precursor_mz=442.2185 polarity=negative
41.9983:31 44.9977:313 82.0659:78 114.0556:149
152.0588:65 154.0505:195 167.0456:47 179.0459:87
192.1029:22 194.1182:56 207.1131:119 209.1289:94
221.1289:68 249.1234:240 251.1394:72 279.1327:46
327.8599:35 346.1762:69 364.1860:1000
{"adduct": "[M+HCOO]-", "candidate_formulas": "C12H28FN9O5 (+1.4 ppm), C19H31N3O6 (-2.5 ppm), C18H37FNO3PS (-3.2 ppm), C25H29F2NO (-3.6 ppm), C22H33ClFNO2 (+4.8 ppm); 27 CHNOPSFCl formulas within 5 ppm", "formula": "C19H31N3O6", "precursor_ion": "C20H32N3O8-", "rdbe": "6", "class": "Amino acids, peptides, and analogues", "smiles": "CCCNC(=O)C1OC1C(=O)NC(C(=O)N1CCCC1C(=O)OC)C(C)CC", "instrument": "Orbitrap ID-X, MSn scans merged into one pseudo-MS2", "collision_energy": "merged NCE 15/20/40/60"}
